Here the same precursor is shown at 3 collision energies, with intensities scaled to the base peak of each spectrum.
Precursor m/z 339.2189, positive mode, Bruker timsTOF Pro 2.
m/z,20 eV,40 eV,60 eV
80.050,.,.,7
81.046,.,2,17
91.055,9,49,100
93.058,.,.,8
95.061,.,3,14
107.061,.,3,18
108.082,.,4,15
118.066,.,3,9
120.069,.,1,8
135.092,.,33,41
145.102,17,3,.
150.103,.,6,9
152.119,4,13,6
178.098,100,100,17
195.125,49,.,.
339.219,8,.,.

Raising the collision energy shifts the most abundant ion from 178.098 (C9H12N3O+) to 91.055 (C7H7+).
1. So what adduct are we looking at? [M+H]+
2. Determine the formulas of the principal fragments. 195.125 C9H15N4O+; 178.098 C9H12N3O+; 152.119 C8H14N3+; 145.102 C11H13+; 135.092 C8H11N2+; 108.082 C7H10N+; 107.061 C6H7N2+; 95.061 C5H7N2+
3. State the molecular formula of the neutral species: C20H26N4O
4. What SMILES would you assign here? O=C(NC(c1ccccc1)C1CCC1)N1CCC(c2c[nH]cn2)CC1
